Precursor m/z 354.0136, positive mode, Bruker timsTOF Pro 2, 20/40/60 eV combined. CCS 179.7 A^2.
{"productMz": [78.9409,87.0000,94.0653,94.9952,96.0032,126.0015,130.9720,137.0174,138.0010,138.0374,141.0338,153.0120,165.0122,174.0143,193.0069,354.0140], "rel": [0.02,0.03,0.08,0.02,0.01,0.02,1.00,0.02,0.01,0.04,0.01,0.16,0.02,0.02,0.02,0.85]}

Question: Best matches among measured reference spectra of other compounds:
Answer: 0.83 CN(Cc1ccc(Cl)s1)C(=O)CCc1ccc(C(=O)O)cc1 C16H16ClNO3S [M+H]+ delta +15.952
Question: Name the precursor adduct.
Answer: [M+H]+
Question: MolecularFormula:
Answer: C14H12ClN3O2S2
Question: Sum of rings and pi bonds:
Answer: 10
Question: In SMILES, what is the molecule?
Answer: CN(Cc1ccc(Cl)s1)C(=O)Cn1cnc2ccsc2c1=O
